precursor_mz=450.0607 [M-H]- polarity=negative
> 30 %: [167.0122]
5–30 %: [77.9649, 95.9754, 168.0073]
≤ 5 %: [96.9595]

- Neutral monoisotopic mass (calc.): 451.0677
- Write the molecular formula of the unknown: C13H18ClN7O7S
- Structure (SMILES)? CC(N)C(=O)NS(=O)(=O)OCC1OC(n2cnc3c(N)nc(Cl)nc32)C(O)C1O
- Name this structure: Ascamycin
- Instrument: Orbitrap ID-X
- Collision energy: NCE 45
